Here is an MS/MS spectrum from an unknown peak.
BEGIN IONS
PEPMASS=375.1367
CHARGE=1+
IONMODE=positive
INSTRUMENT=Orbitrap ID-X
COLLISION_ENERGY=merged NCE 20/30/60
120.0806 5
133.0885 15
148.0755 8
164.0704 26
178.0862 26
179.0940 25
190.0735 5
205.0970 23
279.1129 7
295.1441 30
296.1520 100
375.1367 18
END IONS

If [M+H]+ is correct, the neutral compound is 375.1367 - 1.0073 = 374.1294 Da.
formula_candidates=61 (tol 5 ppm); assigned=C19H22N2O4S; error=-1.6 ppm; rdbe=10
Consistent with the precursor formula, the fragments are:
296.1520 C18H20N2O2+, loss of CH3O2S
295.1441 C18H19N2O2+, loss of CH4O2S
205.0970 C11H13N2O2+, loss of C8H10O2S
179.0940 C10H13NO2+, loss of C9H10NO2S
178.0862 C10H12NO2+, loss of C9H11NO2S
164.0704 C9H10NO2+, loss of C10H13NO2S
133.0885 C9H11N+, loss of C10H12NO4S
Result: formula C19H22N2O4S, SMILES C1C(c2ccc(OC)c(OC)c2)=NN(S(C)(=O)=O)C1c1cccc(C)c1
